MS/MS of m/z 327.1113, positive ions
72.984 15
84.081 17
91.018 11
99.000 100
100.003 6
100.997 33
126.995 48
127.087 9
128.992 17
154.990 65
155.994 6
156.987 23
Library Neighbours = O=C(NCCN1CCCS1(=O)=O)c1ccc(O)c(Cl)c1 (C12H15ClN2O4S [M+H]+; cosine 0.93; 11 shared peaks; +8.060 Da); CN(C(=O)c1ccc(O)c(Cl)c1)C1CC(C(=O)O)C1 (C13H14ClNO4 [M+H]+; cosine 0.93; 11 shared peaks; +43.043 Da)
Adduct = [M+H]+
Formula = C15H19ClN2O4
Smiles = CCOC(=O)N1CCC(NC(=O)c2ccc(O)c(Cl)c2)CC1
Name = ethyl 4-(3-chloro-4-hydroxybenzamido)piperidine-1-carboxylate
Instrument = Bruker timsTOF Pro 2
Collision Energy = 60 eV
Ccs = 177.1
